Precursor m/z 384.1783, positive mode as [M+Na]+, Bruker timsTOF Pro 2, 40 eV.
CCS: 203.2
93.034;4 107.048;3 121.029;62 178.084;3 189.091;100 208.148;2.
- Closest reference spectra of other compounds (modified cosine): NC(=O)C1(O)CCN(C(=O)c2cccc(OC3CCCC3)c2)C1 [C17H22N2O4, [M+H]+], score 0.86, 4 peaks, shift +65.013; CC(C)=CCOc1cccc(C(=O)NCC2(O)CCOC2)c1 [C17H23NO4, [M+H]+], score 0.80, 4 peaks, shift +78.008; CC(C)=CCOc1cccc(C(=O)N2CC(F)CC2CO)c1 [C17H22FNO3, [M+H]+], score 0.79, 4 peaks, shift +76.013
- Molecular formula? C20H27NO5
- Elemental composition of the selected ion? C20H27NNaO5+
- Best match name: 3-{1-[3-(cyclopentyloxy)phenyl]-N-(oxan-4-yl)formamido}propanoic acid
- Inferred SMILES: O=C(O)CCN(C(=O)c1cccc(OC2CCCC2)c1)C1CCOCC1
